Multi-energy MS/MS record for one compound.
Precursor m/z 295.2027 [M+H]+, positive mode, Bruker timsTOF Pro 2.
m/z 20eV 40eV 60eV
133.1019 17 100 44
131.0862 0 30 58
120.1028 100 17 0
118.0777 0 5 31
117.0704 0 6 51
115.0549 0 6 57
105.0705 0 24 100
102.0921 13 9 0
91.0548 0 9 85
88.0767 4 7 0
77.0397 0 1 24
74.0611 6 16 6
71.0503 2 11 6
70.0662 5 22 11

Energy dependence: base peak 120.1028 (C5H14NO2+) at low CE -> 105.0705 (C8H9+) at high CE.
FRAGMENTS: 133.1019 C10H13+, 131.0862 C10H11+, 120.1028 C5H14NO2+, 118.0777 C9H10+, 117.0704 C9H9+, 115.0549 C9H7+, 105.0705 C8H9+, 102.0921 C5H12NO+
FORMULA: C16H26N2O3
SMILES: OCC(CCOC)NC(=O)NC(C)c1c(C)cccc1C
NAME: 1-[1-(2,6-dimethylphenyl)ethyl]-3-(1-hydroxy-4-methoxybutan-2-yl)urea
